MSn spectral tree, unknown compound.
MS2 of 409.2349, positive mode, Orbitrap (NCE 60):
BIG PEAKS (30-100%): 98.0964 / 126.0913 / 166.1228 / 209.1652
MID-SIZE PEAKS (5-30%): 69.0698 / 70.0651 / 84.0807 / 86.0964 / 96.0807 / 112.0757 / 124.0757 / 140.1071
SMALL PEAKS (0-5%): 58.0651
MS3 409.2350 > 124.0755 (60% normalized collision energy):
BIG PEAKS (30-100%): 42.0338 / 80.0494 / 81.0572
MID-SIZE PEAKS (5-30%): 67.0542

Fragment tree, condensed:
C22H29N6O2+ -(C15H19N5O)-> C7H10NO+
1. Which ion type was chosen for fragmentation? [M+H]+
2. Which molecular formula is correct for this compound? C22H28N6O2
3. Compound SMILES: Cn1c(=O)c2ccccc2n2c(CN3CCC(C(=O)N4CCCCC4)CC3)nnc12
